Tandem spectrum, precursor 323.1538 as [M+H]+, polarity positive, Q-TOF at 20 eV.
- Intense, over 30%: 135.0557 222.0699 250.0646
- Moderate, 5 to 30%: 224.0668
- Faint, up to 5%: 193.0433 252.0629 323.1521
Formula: C15H22N4O2S
Name: N-tert-butyl-3-(5-cyclopropyl-1H-pyrazole-3-carbonyl)-1,3-thiazolidine-4-carboxamide
Smiles: CC(C)(C)NC(=O)C1CSCN1C(=O)c1cc(C2CC2)[nH]n1
